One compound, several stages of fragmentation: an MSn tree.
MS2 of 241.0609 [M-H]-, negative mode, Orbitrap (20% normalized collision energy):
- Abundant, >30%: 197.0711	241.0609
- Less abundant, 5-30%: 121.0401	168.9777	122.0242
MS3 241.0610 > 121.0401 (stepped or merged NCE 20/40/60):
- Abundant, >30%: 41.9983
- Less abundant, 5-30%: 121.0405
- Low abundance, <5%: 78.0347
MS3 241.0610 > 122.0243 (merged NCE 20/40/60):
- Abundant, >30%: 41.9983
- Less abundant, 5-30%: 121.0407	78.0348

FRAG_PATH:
C13H9N2O3- -(C7H4O2)-> C6H5N2O-
Formula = C13H10N2O3
Smiles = n1cccc(C(=O)Nc2cccc(C(=O)O)c2)c1
